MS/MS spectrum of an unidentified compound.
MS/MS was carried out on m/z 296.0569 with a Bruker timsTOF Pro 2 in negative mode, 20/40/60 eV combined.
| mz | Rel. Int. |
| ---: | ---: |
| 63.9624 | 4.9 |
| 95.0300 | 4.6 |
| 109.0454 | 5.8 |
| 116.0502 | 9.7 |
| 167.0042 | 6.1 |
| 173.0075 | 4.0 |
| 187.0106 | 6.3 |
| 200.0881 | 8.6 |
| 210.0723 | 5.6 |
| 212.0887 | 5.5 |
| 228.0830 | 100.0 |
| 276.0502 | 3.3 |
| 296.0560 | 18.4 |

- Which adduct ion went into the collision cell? [M-H]-
- Neutral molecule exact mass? 297.0635
- What's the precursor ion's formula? C14H12F2NO2S-
- Fragment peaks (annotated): 187.0106 C7H6FNO2S-, 167.0042 C7H5NO2S-, 109.0454 C7H6F-, 95.0300 C6H4F-, 63.9624 O2S-
- What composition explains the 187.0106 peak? C7H6FNO2S-
- For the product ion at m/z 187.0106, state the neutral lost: C7H6F
- What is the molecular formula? C14H13F2NO2S
- rdbe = 8
- What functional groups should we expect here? sulfonamide; benzene ring; aryl fluoride
- Structure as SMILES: O=S(=O)(Cc1ccccc1F)NCc1ccc(F)cc1
